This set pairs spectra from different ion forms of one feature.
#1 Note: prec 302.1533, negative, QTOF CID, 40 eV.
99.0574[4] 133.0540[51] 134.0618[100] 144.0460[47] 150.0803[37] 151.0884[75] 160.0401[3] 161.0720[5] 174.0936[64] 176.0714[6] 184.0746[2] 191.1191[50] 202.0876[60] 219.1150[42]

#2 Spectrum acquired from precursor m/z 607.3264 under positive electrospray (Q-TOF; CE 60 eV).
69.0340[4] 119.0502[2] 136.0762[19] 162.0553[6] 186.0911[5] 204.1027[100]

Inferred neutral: 303.1606 from 302.1533 as [M-H]-; 303.1596 from 607.3264 as [2M+H]+
FORMULA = C16H21N3O3
FRAGMENTS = from the [2M+H]+ precursor, 204.1027 C12H14NO2+, 186.0911 C12H12NO+, 162.0553 C9H8NO2+, 136.0762 C8H10NO+, 69.0340 C4H5O+
SMILES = CCC1Oc2cc(C(C)NC(=O)NC3CC3)ccc2NC1=O
NAME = 3-cyclopropyl-1-[1-(2-ethyl-3-oxo-3,4-dihydro-2H-1,4-benzoxazin-7-yl)ethyl]urea
